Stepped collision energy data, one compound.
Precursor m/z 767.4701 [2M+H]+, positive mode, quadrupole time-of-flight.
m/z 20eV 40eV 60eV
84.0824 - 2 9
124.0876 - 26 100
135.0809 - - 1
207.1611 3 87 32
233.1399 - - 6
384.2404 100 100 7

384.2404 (C21H30N5O2+) is most intense at low collision energy but is overtaken by 124.0876 (C6H10N3+) at high collision energy.
Fragmentation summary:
384.2404 C21H30N5O2+, 207.1611 C11H19N4+, 124.0876 C6H10N3+
Which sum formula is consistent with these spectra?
C21H29N5O2
Predicted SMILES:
CCOc1ccccc1CNC(=O)N1CCCCC1c1nnc2n1CCCC2
